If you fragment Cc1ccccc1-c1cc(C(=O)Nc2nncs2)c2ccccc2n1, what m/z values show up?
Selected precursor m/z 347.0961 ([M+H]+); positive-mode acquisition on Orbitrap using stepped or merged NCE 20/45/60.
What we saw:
{"masses": [115.054,128.049,146.060,204.081,217.089,218.096,219.104,220.112,232.100,233.107,245.107,251.094,260.118,261.102,277.080,288.113,319.101,347.096],
 "heights": [3,5,3,2,5,5,18,21,3,15,4,5,30,3,5,5,13,100]}
